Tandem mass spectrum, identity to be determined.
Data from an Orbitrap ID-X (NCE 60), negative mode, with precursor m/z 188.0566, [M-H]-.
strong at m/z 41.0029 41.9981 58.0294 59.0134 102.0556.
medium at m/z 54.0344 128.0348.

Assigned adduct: [M-H]-. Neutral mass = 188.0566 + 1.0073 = 189.0639 Da.
Mass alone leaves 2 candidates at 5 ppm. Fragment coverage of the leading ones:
C7H11NO5 +0.8 ppm, 100%
C8H15NS2 -3.8 ppm, 7%
m/z 102.0556 is explained by C7H11NO5 as C4H8NO2-; no subformula of C8H15NS2 matches it.
C7H11NO5 was retained as the molecular formula: +0.8 ppm, RDBE 3, best fragment agreement.
Explained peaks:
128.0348 C5H6NO3-, loss of acetic acid (C2H4O2)
102.0556 C4H8NO2-, loss of C3H2O3
59.0134 C2H3O2-, loss of pyroglutamic acid (C5H7NO3); acetate or sugar cross-ring ion
58.0294 C2H4NO-, loss of C5H6O4
54.0344 C3H4N-, loss of C4H6O5
41.9981 CNO-, loss of C6H10O4; cyanate
41.0029 C2HO-, loss of C5H9NO4
Likely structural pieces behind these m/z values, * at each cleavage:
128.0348 *CC(NC(C)=O)C(=O)O
59.0134 *CC(=O)O
58.0294 *NC(C)=O
The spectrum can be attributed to N-Acetyl-L-glutamic acid, C7H11NO5, CC(=O)NC(CCC(=O)O)C(=O)O.
Metabolite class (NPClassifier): Amino acids and Peptides / Small peptides
